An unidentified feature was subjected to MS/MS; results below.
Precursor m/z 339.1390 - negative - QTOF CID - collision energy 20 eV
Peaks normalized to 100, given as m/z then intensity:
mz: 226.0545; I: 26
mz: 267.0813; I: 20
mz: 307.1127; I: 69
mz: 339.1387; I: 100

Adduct [M-H]- -> M = 339.1390 + 1.0073 = 340.1463 Da
Tolerance 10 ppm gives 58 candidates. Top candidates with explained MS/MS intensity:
C9H24N8O2S2 -0.3 ppm, 100%
C14H18F2N6O2 +1.0 ppm, 100%
C16H24N2O4S +1.8 ppm, 100%
C17H17FN6O +4.4 ppm, 100%
C12H24N2O9 -5.6 ppm, 100%
NOTE: C16H24N2O4S and C12H24N2O9 tie on coverage -> reporting C16H24N2O4S (+1.8 ppm, RDBE 6)
Observed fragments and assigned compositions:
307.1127 C15H19N2O3S-, loss of methanol (CH4O)
267.0813 C12H15N2O3S-, loss of C4H8O
226.0545 C10H12NO3S-, loss of C6H11NO
Here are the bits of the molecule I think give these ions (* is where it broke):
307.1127 *CC1CCC1NS(=O)(=O)c1cccc(C(=O)N(C)CC)c1
226.0545 *S(=O)(=O)c1cccc(C(=O)N(C)CC)c1
Name: N-ethyl-3-{[(1R,2S)-2-(methoxymethyl)cyclobutyl]sulfamoyl}-N-methylbenzamide; Formula: C16H24N2O4S; SMILES: CCN(C)C(=O)c1cccc(S(=O)(=O)NC2CCC2COC)c1
